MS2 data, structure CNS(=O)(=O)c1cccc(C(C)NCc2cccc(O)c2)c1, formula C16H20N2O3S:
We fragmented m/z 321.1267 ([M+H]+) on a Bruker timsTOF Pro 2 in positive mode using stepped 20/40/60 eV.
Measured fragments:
strong (>30%): 77.039 [C6H5+] 105.070 [C8H9+] 107.049 [C7H7O+] 198.059 [C9H12NO2S+]
medium (5-30%): 79.054 [C6H7+] 93.996 [CH4NO2S+] 103.055 [C8H7+] 124.076 [C7H10NO+] 134.097 [C9H12N+] 169.032 [C8H9O2S+] 321.128 [C16H21N2O3S+]
weak (<5%): 200.056
